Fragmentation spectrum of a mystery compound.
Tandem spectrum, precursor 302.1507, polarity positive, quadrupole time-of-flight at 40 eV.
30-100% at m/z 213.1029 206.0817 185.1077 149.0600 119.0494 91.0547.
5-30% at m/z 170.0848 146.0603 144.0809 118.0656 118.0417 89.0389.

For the [M+H]+ case the neutral comes to 302.1507 - 1.0073 = 301.1434 Da.
Candidates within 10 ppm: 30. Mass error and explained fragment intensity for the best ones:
C9H19N9OS +0.3 ppm, 94%
C16H19N3O3 +2.6 ppm, 100%
C10H20N7O2P +6.0 ppm, 100%
C9H16FN9O2 +7.7 ppm, 100%
Equal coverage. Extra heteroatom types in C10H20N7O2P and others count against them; C16H19N3O3 stands (+2.6 ppm, RDBE 9).
Annotated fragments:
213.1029 C13H13N2O+, loss of C3H7NO2
206.0817 C11H12NO3+, loss of C5H8N2
185.1077 C12H13N2+, loss of C4H7NO3
119.0494 C8H7O+, loss of C8H13N3O2
91.0547 C7H7+, loss of C9H13N3O3; benzyl/tropylium
These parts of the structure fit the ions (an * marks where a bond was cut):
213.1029 *C(=O)c1cccc(Cn2nc(C)cc2C)c1
206.0817 *Cc1cccc(C(=O)NCC(=O)OC)c1
185.1077 *c1cccc(Cn2nc(C)cc2C)c1
119.0494 *Cc1cccc(C(*)=O)c1
Here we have methyl 2-({3-[(3,5-dimethyl-1H-pyrazol-1-yl)methyl]phenyl}formamido)acetate, C16H19N3O3, whose SMILES is c1(C)cc(C)n(Cc2cccc(C(=O)NCC(=O)OC)c2)n1.
